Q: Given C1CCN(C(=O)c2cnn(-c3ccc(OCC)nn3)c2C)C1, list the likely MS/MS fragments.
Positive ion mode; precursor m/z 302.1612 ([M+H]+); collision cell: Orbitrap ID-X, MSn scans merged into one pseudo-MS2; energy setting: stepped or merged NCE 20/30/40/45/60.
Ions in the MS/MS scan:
#mz;INTENSITY
302.1612;100.0
203.0562;73.5
231.0877;41.1
148.0503;26.8
55.0540;22.3
98.0598;18.2
